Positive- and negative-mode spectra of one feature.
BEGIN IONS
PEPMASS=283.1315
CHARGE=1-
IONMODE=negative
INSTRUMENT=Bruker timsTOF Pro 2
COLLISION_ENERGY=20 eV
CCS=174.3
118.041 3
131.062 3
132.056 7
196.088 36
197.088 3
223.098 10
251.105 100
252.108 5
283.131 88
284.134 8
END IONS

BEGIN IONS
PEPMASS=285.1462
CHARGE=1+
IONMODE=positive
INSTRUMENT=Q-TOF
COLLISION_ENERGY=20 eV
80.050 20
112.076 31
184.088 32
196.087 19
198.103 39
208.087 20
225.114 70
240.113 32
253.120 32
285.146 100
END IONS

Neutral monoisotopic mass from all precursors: 284.1388 from 283.1315 as [M-H]-, 284.1389 from 285.1462 as [M+H]+.
FORMULA: C14H16N6O
FRAGMENTS: from the [M+H]+ precursor, 253.120 C13H13N6+, 198.103 C12H12N3+, 196.087 C12H10N3+, 184.088 C11H10N3+, 80.050 C5H6N+
SMILES: C(#N)c1c(C)ccnc1N1CC(OC)C(c2c[nH]nn2)C1
